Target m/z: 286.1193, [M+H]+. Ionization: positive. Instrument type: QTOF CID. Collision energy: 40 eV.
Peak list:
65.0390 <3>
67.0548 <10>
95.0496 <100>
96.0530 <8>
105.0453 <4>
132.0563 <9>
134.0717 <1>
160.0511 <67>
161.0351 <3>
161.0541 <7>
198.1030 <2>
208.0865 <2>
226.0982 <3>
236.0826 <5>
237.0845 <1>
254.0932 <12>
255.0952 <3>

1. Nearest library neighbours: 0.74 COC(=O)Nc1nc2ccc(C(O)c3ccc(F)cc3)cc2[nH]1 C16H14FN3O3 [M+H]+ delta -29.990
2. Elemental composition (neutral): C15H15N3O3
3. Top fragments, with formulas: 254.0932 C14H12N3O2+; 160.0511 C8H6N3O+; 132.0563 C7H6N3+; 95.0496 C6H7O+; 67.0548 C5H7+
4. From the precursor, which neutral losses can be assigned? CH4O (methanol) to 254.0932
5. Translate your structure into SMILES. COC(=O)c1cccc2[nH]c(NC(=O)C3=CCCC3)nc12
